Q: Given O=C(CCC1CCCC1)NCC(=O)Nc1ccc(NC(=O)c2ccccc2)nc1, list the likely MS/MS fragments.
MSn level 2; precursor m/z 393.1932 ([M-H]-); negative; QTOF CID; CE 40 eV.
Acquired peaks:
dominant: 212.083 / 269.104 | intermediate: 180.104 | minor: 107.049 / 134.036 / 191.060
CCS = 214.5
